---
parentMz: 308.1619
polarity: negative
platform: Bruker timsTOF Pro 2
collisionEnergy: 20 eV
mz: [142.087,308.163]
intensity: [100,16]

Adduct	[M-H]-
Neutral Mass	309.1689
Candidate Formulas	C15H23N3O4 (+1.0 ppm), C16H24FN3S (+5.4 ppm), C13H22F3N3O2 (+8.9 ppm); 21 CHNOPSFCl formulas within 10 ppm
Formula	C15H23N3O4
Fragments	142.087 C7H12NO2-
Smiles	CC1CC(C(=O)O)CN(C(=O)NC2CC(=O)N(C3CC3)C2)C1
